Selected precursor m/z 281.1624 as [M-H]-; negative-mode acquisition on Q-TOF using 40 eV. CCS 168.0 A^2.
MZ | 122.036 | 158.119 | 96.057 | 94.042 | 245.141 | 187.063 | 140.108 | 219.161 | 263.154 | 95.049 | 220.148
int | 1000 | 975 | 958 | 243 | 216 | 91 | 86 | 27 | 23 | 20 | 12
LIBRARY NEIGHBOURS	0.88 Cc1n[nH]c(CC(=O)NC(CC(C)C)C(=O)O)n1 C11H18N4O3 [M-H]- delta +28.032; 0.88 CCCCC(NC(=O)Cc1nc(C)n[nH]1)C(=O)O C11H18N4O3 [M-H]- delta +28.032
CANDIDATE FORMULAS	C13H22N4O3 (+1.7 ppm), C8H23ClN8O (+4.8 ppm), C12H26O7 (+6.5 ppm), C11H19FN8 (-7.1 ppm), C13H22F4N2 (-7.9 ppm); 10 CHNOPSFCl formulas within 10 ppm
FORMULA	C13H22N4O3
FRAGMENTS	245.141 C13H17N4O-; 187.063 C9H7N4O-; 158.119 C8H16NO2-; 140.108 C8H14NO-; 122.036 C5H4N3O-; 96.057 C4H6N3-; 94.042 C4H4N3-
SMILES	Cc1n[nH]c(CC(=O)NCC(CC(=O)O)CC(C)C)n1
